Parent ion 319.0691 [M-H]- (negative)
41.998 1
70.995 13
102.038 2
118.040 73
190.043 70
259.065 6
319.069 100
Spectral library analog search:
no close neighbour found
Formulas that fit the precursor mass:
C14H16N4OS2 (-0.6 ppm), C12H20Cl2F2O3 (+1.9 ppm), C18H15ClF2O (-4.9 ppm); 42 CHNOPSFCl formulas within 5 ppm
Neutral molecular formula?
C14H16N4OS2
Peak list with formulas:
259.065 C12H11N4OS-; 190.043 C9H8N3S-; 70.995 C3H3S-
Q: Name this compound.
N-[4-METHYL-5-(THIOMORPHOLINE-4-CARBONYL)-1,3-THIAZOL-2-YL]PYRIDIN-2-AMINE
SMILES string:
Cc1nc(Nc2ccccn2)sc1C(=O)N1CCSCC1
Instrument:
Orbitrap ID-X
Collision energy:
stepped or merged NCE 20/45/60
